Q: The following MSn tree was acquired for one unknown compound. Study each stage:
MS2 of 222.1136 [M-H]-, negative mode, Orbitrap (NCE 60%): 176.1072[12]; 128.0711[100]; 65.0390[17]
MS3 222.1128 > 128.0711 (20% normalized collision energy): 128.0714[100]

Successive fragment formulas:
C12H16NO3- -(C6H6O)-> C6H10NO2-
{"formula": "C12H17NO3", "smiles": "O=C(O)C1CCCCN1C(=O)C1CC=CC1"}
